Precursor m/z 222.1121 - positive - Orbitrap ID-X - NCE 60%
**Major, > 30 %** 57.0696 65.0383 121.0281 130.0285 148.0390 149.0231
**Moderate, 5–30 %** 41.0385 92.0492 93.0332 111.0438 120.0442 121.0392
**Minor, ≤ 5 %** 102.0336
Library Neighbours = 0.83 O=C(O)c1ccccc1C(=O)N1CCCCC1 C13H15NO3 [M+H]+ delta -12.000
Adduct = [M+H]+
Formula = C12H15NO3
Diagnostic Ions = 57.0696 = butyl cation
Smiles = CC(C)(C)NC(=O)c1ccccc1C(=O)O
